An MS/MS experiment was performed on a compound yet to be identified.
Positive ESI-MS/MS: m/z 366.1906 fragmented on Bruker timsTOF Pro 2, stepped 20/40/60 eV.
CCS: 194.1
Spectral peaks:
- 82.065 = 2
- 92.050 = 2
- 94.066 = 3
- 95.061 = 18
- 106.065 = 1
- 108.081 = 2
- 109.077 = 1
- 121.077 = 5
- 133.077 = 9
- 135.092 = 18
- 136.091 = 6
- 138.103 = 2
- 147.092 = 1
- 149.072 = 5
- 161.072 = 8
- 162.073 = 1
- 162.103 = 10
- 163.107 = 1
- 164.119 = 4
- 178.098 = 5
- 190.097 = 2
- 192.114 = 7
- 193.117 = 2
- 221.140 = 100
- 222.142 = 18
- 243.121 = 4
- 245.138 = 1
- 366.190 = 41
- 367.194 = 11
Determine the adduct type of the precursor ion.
[M+Na]+
Formula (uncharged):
C18H25N5O2
Identify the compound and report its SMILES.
c1(CN2CC(C(=O)NC)C(c3cnn(C)c3)C2)noc2c1CCCC2
